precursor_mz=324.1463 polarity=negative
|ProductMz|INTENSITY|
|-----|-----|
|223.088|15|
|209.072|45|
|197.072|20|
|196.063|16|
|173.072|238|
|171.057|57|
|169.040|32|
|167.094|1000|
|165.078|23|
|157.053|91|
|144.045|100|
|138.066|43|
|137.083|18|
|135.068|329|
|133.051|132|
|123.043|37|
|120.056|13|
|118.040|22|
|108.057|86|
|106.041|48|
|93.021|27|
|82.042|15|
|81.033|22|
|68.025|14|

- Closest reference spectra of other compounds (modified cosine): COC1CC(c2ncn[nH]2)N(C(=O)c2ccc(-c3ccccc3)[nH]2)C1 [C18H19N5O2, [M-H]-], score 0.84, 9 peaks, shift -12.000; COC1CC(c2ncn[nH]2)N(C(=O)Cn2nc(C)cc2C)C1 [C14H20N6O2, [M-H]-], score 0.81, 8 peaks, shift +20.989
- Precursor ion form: [M-H]-
- What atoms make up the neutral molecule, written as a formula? C17H19N5O2
- Product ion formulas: 173.072 C10H9N2O-, 167.094 C7H11N4O-, 144.045 C9H6NO-, 135.068 C6H7N4-, 133.051 C6H5N4-
- What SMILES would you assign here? COC1CC(c2ncn[nH]2)N(Cc2cc3ccccc3[nH]c2=O)C1
- Can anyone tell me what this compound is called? 3-{[(2S,4R)-4-methoxy-2-(1H-1,2,4-triazol-5-yl)pyrrolidin-1-yl]methyl}-1,2-dihydroquinolin-2-one
- Instrument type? Bruker timsTOF Pro 2
- Which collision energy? 40 eV
- CCS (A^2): 177.7
